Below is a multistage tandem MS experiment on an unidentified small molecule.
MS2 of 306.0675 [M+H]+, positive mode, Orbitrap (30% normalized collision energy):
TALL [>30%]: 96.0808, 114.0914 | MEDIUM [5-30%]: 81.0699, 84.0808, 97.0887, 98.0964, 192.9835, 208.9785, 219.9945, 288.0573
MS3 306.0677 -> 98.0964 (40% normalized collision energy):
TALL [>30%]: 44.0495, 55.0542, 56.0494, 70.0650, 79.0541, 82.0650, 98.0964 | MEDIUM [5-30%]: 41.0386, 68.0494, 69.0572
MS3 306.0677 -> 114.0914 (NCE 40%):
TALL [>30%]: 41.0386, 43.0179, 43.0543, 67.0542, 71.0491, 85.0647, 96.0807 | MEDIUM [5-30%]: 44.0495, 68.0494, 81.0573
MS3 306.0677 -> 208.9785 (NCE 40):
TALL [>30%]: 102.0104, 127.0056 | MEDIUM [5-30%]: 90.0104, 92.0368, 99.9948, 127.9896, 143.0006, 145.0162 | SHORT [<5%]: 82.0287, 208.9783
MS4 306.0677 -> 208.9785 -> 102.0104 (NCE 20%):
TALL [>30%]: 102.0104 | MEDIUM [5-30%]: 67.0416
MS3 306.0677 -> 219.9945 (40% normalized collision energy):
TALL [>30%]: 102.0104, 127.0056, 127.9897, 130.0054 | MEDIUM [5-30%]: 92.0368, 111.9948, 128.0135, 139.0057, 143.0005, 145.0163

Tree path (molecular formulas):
C11H17ClN3O3S+ -(C5H5ClN2O3S)-> C6H12N+
C11H17ClN3O3S+ -(C5H5ClN2O2S)-> C6H12NO+
C11H17ClN3O3S+ -(C5H10O)-> C6H7ClN3O2S+
Formula: C11H16ClN3O3S
Smiles: n1cc(Cl)cc(S(=O)(=O)N2CCCC(O)CC2)c1N
